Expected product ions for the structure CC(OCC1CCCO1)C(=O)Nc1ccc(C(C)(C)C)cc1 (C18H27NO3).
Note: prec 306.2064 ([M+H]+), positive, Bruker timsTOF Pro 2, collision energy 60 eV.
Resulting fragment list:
big peaks, > 30 % | 67.054; 85.065; 120.081; 130.065; 133.052; 146.097; 160.113; 161.120
